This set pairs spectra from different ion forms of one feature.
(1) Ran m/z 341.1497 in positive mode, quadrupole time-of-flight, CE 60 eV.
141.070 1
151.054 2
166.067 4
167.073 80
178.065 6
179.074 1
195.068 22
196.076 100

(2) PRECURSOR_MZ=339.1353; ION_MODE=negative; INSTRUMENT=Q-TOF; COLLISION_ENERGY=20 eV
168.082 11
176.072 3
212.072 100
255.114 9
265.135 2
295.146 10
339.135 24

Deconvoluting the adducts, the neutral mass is 340.1424 from 341.1497 as [M+H]+, 340.1426 from 339.1353 as [M-H]-.
Question: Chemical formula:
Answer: C19H20N2O4
Question: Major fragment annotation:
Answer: from the [M+H]+ precursor, 196.076 C13H10NO+, 195.068 C13H9NO+, 178.065 C13H8N+, 167.073 C12H9N+, 166.067 C12H8N+
Question: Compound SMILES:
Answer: O=C(O)CC1CN(C(=O)c2ccccc2Nc2ccccc2)CCO1
